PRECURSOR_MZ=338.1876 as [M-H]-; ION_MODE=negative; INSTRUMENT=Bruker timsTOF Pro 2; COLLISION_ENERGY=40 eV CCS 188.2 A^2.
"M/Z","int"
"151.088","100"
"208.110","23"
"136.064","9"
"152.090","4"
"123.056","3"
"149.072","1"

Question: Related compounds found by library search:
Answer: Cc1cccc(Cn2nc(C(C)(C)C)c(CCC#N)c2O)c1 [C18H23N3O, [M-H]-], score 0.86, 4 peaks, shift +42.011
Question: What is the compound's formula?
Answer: C20H25N3O2
Question: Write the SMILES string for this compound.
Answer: CCc1n[nH]c(=O)c(C(=O)N(C)C2CCc3ccccc3C2)c1CC
